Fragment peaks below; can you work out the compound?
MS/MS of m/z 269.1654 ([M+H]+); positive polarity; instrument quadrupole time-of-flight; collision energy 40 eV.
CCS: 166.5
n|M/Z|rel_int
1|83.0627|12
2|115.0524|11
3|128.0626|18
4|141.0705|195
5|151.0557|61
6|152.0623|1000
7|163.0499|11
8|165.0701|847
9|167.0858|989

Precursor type [M+H]+; M(neutral) = 269.1654 - 1.0073 = 268.1581 Da.
10 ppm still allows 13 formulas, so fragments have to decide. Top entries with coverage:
C17H20N2O +2.1 ppm, 97%
C14H21FN2O2 -2.2 ppm, 2%
C7H18F2N8O +3.6 ppm, 60%
C15H25O2P -4.1 ppm, 0%
C10H17FN8 +7.8 ppm, 91%
The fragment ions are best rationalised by C17H20N2O (delta +2.1 ppm, RDBE 9).
Peak-by-peak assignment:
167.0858 C13H11+, loss of C4H10N2O
165.0701 C13H9+, loss of C4H12N2O
152.0623 C12H8+, loss of C5H13N2O
151.0557 C12H7+, loss of C5H14N2O
141.0705 C11H9+, loss of C6H12N2O
Identified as 2-(dimethylamino)-N-[(1R,2S)-2-(naphthalen-1-yl)cyclopropyl]acetamide (C17H20N2O); SMILES: CN(C)CC(=O)NC1CC1c1cccc2ccccc12
